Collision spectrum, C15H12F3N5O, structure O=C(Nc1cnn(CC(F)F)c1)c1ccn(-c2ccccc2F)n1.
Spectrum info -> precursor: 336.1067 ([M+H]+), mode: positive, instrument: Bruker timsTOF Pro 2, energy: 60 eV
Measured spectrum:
    74.016;2
    75.023;4
    89.039;3
    95.030;15
    107.030;27
    108.025;2
    114.034;17
    122.040;6
    133.033;4
    133.045;3
    134.040;100
    141.045;22
    160.043;40
    174.047;2
    189.046;61
    200.063;2
Collision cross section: 182.2
